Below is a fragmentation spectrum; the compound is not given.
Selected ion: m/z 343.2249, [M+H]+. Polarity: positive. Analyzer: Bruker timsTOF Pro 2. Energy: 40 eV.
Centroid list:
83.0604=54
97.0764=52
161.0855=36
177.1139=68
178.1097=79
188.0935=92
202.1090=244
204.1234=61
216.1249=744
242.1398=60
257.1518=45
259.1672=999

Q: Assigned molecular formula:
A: C18H26N6O
Q: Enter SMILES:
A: Cc1ccn(-c2ccc(N3CCCN(C(=O)C(C)(C)C)CC3)nn2)n1
